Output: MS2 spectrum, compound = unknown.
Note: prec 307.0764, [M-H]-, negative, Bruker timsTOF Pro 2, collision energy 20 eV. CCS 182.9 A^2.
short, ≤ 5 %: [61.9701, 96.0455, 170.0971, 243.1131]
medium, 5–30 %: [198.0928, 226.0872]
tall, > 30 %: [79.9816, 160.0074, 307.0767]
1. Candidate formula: C14H16N2O4S
2. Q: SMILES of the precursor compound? CCc1ccc(NC(=O)c2cc(S(N)(=O)=O)c(C)o2)cc1
3. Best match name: N-(4-ethylphenyl)-5-methyl-4-sulfamoylfuran-2-carboxamide
